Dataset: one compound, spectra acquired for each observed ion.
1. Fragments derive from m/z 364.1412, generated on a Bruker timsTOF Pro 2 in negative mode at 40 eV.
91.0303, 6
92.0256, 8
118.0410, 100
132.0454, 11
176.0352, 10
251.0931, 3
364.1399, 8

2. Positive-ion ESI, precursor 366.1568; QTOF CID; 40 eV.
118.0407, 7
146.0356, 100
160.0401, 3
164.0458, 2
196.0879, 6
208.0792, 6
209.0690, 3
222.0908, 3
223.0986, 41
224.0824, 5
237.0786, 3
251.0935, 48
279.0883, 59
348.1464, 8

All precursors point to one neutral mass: 365.1485 from 364.1412 as [M-H]-; 365.1495 from 366.1568 as [M+H]+.
Formula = C19H19N5O3
Fragments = from the [M-H]- precursor, 132.0454 C8H6NO-, 118.0410 C6H4N3-
Smiles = Cc1ccc(NC(=O)c2cn3cccnc3n2)cc1C(=O)N1CCOCC1
